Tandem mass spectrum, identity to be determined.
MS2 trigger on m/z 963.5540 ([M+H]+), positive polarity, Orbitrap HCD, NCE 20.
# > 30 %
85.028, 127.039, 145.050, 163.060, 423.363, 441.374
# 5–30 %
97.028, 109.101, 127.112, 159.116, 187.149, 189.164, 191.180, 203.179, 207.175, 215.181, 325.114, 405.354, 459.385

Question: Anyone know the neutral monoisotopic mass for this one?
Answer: 962.5450
Question: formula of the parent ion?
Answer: C48H83O19+
Question: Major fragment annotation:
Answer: 325.114 C12H21O10+; 163.060 C6H11O5+; 145.050 C6H9O4+; 127.039 C6H7O3+; 97.028 C5H5O2+; 85.028 C4H5O2+
Question: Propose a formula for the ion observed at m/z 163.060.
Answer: C6H11O5+
Question: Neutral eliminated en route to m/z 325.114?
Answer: C36H62O9
Question: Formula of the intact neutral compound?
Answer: C48H82O19
Question: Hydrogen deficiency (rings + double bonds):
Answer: 8
Question: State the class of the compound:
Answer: Steroidal glycosides
Question: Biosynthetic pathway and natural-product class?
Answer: Terpenoids > Triterpenoids > Cucurbitane triterpenoids
Question: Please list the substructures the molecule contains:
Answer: alcohol; glycoside; steroid-type tetracycle
Question: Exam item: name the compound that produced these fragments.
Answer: Mogroside III
Question: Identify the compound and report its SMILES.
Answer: CC(CCC(OC1OC(COC2OC(CO)C(O)C(O)C2O)C(O)C(O)C1O)C(C)(C)O)C1CCC2(C)C3CC=C4C(CCC(OC5OC(CO)C(O)C(O)C5O)C4(C)C)C3(C)C(O)CC12C
Question: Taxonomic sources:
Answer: Siraitia grosvenorii
